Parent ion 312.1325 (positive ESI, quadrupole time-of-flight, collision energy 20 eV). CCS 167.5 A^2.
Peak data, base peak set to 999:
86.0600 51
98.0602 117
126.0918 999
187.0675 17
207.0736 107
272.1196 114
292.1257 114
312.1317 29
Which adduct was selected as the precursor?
[M+H]+
Provide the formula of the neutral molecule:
C15H16F3N3O
Connectivity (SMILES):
c1(C#N)ccc(C(F)(F)F)c(NCCCN2CCCC2=O)c1
Identity:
3-{[3-(2-oxopyrrolidin-1-yl)propyl]amino}-4-(trifluoromethyl)benzonitrile
